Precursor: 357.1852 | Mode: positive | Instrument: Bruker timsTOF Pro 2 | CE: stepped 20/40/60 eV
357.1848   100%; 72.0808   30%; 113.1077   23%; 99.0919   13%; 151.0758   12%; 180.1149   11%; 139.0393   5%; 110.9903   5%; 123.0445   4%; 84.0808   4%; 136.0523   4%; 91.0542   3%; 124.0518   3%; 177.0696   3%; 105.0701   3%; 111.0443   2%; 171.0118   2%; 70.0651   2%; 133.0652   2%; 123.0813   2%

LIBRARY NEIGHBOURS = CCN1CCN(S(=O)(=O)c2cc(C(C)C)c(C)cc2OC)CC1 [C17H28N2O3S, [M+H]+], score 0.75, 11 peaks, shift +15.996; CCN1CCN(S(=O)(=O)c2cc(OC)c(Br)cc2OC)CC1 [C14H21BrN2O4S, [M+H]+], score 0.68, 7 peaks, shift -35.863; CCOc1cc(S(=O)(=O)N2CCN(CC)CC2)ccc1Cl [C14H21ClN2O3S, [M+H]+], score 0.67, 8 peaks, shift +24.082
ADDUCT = [M+H]+
CANDIDATE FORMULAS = C17H28N2O4S (+2.7 ppm), C16H30ClFO5 (+3.8 ppm), C10H23ClF2N10 (+4.3 ppm), C18H29FN2S2 (+6.5 ppm), C15H27F3N2O2S (+9.5 ppm); 58 CHNOPSFCl formulas within 10 ppm
FORMULA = C17H28N2O4S
PRECURSOR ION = C17H29N2O4S+
SMILES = CCOc1cc(S(=O)(=O)N2CCN(CC)CC2)c(OCC)cc1C
NAME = 1-(2,5-diethoxy-4-methylbenzenesulfonyl)-4-ethylpiperazine
